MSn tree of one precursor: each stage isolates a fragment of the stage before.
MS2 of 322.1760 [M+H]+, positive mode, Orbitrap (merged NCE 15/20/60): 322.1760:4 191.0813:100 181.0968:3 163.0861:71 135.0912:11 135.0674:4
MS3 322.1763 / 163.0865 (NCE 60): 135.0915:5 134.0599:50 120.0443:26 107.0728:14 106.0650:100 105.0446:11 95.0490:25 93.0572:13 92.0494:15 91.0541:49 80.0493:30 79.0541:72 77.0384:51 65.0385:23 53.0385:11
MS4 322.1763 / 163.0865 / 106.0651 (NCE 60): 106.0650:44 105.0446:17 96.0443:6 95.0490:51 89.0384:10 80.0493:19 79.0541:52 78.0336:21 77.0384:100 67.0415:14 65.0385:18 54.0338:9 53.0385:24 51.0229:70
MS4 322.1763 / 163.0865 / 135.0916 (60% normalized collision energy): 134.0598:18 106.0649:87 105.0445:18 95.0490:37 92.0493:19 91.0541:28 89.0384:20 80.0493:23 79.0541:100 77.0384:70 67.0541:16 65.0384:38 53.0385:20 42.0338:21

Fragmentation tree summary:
C16H24N3O4+, minus C7H13NO3 gives C9H11N2O+, minus C2H3NO gives C7H8N+
C16H24N3O4+, minus C7H13NO3 gives C9H11N2O+, minus CO gives C8H11N2+
What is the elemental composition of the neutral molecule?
C16H23N3O4
In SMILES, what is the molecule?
CC(C)CC(NC(=O)Cn1nc2c(cc1=O)CCCC2)C(=O)O
